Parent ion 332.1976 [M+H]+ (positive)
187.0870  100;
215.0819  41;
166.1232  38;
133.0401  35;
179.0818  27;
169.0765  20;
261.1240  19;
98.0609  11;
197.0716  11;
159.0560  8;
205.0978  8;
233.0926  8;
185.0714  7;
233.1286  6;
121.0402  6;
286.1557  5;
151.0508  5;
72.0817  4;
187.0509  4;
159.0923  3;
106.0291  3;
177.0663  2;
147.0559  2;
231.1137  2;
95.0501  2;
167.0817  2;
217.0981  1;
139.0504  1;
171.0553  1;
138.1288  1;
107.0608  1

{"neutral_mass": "331.1896", "candidate_formulas": "C10H27ClFN7O2 (+1.3 ppm), C18H25N3O3 (+2.2 ppm), C13H26ClN7O (+4.8 ppm), C15H26F5NO (-9.5 ppm), C16H24F3N3O (+9.6 ppm); 24 CHNOPSFCl formulas within 10 ppm", "formula": "C18H25N3O3", "fragments": "215.0819 C12H11N2O2+, 187.0870 C11H11N2O+, 166.1232 C10H16NO+", "rdbe": "8", "smiles": "C1CN(c2ncccc2C(=O)OCC)CCC1C(=O)N1CCCC1", "name": "ethyl 2-[4-(pyrrolidine-1-carbonyl)piperidin-1-yl]pyridine-3-carboxylate", "instrument": "Bruker timsTOF Pro 2", "collision_energy": "40 eV", "ccs": "179.3"}
